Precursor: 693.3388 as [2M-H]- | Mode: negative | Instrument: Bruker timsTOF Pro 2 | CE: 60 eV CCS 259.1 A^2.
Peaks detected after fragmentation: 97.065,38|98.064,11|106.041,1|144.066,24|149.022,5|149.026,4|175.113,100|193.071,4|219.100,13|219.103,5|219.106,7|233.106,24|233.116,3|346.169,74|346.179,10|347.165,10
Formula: C19H25NO5
Groups: carboxylic acid, amide, benzene ring, morpholine
Name: 2-{4-[2-(cyclopentyloxy)-2-phenylacetyl]morpholin-2-yl}acetic acid
Smiles: C(OC1CCCC1)(C(=O)N1CCOC(CC(=O)O)C1)c1ccccc1
